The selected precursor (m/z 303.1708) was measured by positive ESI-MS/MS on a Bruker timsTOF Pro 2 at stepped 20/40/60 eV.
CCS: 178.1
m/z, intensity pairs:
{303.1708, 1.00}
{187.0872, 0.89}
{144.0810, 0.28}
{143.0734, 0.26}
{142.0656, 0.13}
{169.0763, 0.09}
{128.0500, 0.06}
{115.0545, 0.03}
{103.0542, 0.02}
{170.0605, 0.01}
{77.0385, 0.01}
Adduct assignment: [M+H]+. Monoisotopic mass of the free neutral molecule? 302.1630. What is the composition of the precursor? C17H23N2O3+. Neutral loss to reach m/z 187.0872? C6H12O2. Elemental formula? C17H22N2O3. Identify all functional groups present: amide; alcohol; methoxy; benzene ring; pyridine. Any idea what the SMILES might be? COCC(C)(CCO)NC(=O)c1ccc2nc(C)ccc2c1.
